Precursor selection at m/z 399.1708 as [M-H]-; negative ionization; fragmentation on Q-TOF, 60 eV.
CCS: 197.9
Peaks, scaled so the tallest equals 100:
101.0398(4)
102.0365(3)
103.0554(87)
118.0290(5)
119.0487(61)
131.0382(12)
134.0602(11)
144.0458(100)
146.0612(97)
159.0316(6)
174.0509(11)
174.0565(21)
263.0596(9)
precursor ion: C25H23N2O3-
formula: C25H24N2O3
smiles: O=C(NC(C)c1cccc(OCc2ccccc2)c1)C1CNC(=O)c2ccccc21
